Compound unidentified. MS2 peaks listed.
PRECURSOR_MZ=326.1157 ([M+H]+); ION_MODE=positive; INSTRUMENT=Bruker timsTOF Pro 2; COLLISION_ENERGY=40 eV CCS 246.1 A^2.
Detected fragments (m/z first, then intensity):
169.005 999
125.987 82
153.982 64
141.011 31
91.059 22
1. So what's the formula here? C16H20ClNO4
2. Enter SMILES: COc1cccc(Cl)c1C(=O)NC1CC(O)C12CCOCC2
3. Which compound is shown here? 2-chloro-N-[(1R,3R)-3-hydroxy-7-oxaspiro[3.5]nonan-1-yl]-6-methoxybenzamide
